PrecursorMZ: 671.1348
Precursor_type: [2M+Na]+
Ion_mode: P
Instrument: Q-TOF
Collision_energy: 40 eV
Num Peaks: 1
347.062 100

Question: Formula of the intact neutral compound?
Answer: C15H11F3N2O3
